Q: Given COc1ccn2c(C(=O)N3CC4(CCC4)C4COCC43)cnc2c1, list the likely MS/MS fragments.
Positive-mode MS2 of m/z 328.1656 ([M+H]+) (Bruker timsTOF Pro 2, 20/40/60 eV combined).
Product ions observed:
**<5%** 106.053 [C6H6N2+] 148.063 [C8H8N2O+] 175.050 [C9H7N2O2+] 198.055
**5-30%** 108.045 [C6H6NO+] 134.048 [C7H6N2O+] 149.071 [C8H9N2O+] 177.066 [C9H9N2O2+]
**>30%** 300.135 [C16H18N3O3+] 328.166 [C18H22N3O3+]
CCS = 180.2
